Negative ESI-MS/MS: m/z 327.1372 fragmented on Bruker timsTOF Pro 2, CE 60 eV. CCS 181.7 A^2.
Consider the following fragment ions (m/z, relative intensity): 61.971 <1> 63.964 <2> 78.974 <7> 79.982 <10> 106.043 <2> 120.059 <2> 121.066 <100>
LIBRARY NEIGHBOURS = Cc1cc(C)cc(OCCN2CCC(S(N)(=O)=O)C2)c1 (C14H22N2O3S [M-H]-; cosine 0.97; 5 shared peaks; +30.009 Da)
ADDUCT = [M-H]-
CANDIDATE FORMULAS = C16H17FN6O (-0.9 ppm), C15H24N2O4S (-3.7 ppm), C17H26Cl2N2 (-8.6 ppm); 49 CHNOPSFCl formulas within 10 ppm
FORMULA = C15H24N2O4S
PRECURSOR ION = C15H23N2O4S-
SMILES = Cc1ccc(C)c(OCC(O)CN2CCC(S(N)(=O)=O)C2)c1
